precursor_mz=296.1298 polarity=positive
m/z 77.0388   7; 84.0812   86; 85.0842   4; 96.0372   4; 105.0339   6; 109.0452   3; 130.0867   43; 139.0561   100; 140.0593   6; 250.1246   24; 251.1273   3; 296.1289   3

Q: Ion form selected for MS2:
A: [M+H]+
Q: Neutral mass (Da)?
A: 295.1220
Q: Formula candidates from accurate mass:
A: C15H18FNO4 (+1.8 ppm), C13H23F2NS2 (-5.0 ppm), C16H19F2NS (+6.4 ppm), C10H21N3O5S (+7.9 ppm), C15H19ClFN3 (-8.9 ppm); 26 CHNOPSFCl formulas within 10 ppm
Q: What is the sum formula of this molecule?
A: C15H18FNO4
Q: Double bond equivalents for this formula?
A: 7
Q: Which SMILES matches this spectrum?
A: COc1ccc(CC(=O)NC2(C(=O)O)CCCC2)cc1F
Q: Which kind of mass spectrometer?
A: Bruker timsTOF Pro 2
Q: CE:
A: stepped 20/40/60 eV
Q: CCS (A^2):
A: 164.3
